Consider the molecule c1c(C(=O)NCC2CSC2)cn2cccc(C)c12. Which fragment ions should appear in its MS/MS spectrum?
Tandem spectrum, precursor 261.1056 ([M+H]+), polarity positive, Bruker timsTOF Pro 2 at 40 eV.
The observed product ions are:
158.061:100[C10H8NO+] 132.081:7[C9H10N+] 130.066:94[C9H8N+] 128.050:6[C9H6N+] 117.058:3[C8H7N+] 103.055:14 77.040:4
